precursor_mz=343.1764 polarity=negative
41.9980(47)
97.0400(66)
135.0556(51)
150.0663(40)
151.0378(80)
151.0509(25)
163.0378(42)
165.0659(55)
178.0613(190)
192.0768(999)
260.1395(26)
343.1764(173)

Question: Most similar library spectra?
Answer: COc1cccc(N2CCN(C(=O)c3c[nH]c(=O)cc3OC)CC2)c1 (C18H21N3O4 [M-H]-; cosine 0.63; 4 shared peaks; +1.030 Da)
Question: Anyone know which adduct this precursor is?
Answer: [M-H]-
Question: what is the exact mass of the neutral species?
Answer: 344.1848
Question: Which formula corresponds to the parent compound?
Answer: C18H24N4O3
Question: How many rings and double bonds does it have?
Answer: 9
Question: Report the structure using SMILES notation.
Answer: C1CCC=C(CCNC(=O)Cn2c(C)nc3onc(CC)c3c2=O)C1
Question: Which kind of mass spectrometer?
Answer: Orbitrap ID-X
Question: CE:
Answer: NCE 30%
